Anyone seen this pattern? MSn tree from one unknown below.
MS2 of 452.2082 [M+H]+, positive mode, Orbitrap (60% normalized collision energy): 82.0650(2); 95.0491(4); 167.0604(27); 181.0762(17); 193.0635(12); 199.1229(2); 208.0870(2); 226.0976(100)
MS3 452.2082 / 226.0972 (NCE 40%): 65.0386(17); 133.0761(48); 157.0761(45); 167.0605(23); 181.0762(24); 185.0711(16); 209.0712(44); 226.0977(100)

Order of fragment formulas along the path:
C27H26N5O2+, minus C14H14N2O gives C13H12N3O+
Which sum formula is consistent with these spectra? C27H25N5O2
Output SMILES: Cc1nn(-c2ccccc2)c2nc(C(=O)N3CCC(C4C(=O)Nc5ccccc54)CC3)ccc12
